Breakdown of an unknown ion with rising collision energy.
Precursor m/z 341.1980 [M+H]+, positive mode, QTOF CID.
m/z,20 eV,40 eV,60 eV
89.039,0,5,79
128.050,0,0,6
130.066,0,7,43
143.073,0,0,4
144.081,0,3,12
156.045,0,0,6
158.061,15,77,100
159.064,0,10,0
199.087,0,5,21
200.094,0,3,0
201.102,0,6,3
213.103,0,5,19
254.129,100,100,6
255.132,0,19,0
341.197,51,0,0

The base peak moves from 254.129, C15H16N3O+, at the lowest energy to 158.061, C10H8NO+, at the highest.
Which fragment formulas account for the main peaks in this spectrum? 254.129 C15H16N3O+, 213.103 C13H13N2O+, 199.087 C12H11N2O+, 158.061 C10H8NO+, 130.066 C9H8N+. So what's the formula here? C19H24N4O2. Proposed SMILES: Cn1c(C(=O)N(CCC#N)CCN2CCOCC2)cc2ccccc21. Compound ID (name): N-(2-cyanoethyl)-1-methyl-N-[2-(morpholin-4-yl)ethyl]-1H-indole-2-carboxamide.
